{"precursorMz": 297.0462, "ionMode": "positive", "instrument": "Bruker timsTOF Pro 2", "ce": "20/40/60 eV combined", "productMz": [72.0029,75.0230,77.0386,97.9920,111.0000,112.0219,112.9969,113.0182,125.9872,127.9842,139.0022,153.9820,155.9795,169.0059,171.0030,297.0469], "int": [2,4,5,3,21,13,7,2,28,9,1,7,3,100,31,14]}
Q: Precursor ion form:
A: [M+H]+
Q: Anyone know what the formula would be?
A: C13H13ClN2O2S
Q: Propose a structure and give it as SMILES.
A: C(NC(=O)c1cc(Cl)ccc1OC)c1nc(C)cs1
